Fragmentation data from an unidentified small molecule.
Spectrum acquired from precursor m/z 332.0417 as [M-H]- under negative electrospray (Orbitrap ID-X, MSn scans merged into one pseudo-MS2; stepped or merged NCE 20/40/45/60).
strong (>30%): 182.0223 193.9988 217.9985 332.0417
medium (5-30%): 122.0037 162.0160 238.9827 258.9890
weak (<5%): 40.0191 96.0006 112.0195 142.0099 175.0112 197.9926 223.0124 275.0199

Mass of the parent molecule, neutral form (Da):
333.0492
The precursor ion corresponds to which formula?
C13H10ClF3N3O2-
Interpreted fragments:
193.9988 C7H4ClF3N-
Q: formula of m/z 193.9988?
C7H4ClF3N-
Lost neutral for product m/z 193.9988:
C6H6N2O2
Formula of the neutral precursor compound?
C13H11ClF3N3O2
Note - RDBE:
8
What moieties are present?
aniline nitrogen; benzene ring; pyrimidine; trifluoromethyl; aryl chloride
What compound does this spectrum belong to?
6-[4-chloro-3-(trifluoromethyl)anilino]-1,3-dimethyl-2,4(1H,3H)-pyrimidinedione
Top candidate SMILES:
c1cc(Nc2cc(=O)n(C)c(=O)n2C)cc(C(F)(F)F)c1Cl
